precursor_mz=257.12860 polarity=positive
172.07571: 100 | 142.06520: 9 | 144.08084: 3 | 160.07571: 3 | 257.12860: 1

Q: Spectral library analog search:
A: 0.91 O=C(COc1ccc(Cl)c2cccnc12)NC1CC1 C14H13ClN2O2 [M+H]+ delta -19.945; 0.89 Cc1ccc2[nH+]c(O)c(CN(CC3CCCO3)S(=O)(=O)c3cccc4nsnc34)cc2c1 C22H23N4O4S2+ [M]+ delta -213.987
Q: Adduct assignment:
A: [M+H]+
Q: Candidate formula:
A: C15H16N2O2
Q: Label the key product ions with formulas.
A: 172.07571 C11H10NO+; 142.06520 C10H8N+
Q: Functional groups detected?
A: amide; methoxy; benzene ring; pyridine
Q: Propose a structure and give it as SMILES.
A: c1(CNC(=O)C2CC2)c(OC)ccc2cccnc12
Q: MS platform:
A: Orbitrap ID-X
Q: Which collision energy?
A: 30% (normalized)
